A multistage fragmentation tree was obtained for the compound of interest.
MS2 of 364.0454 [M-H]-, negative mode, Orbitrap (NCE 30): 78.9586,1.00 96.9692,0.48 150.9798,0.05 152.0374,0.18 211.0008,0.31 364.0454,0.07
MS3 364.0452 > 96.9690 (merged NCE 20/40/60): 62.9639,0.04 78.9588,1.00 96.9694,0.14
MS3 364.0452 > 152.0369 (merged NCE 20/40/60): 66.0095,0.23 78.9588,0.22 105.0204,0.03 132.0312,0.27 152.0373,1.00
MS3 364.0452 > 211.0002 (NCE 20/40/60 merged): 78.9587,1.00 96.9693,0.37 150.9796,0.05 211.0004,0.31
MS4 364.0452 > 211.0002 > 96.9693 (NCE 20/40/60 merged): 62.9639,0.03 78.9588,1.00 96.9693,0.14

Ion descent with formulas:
C10H12FN5O7P- -(C10H10FN5O3)-> H2O4P-
1. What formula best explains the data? C10H13FN5O7P
2. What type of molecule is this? Nucleosides, nucleotides, and analogues > Purine nucleotides > Purine ribonucleotides
3. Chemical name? fludarabine phosphate
4. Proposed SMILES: Nc1nc(F)nc2c1ncn2C1OC(COP(=O)(O)O)C(O)C1O
